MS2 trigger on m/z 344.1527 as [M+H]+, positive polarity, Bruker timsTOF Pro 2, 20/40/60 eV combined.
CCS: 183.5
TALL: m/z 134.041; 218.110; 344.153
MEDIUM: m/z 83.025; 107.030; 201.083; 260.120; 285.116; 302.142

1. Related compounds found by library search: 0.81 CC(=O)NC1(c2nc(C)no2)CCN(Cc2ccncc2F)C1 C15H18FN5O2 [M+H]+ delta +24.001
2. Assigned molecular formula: C17H18FN5O2
3. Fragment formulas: 302.142 C15H17FN5O+; 260.120 C14H15FN3O+; 218.110 C12H13FN3+; 134.041 C8H5FN+; 107.030 C7H4F+
4. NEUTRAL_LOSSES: C2H2O (ketene) to 302.142
5. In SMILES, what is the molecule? CC(=O)NC1(c2nc(C)no2)CCN(Cc2cc(C#N)ccc2F)C1
6. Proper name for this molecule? N-{1-[(5-cyano-2-fluorophenyl)methyl]-3-(3-methyl-1,2,4-oxadiazol-5-yl)pyrrolidin-3-yl}acetamide
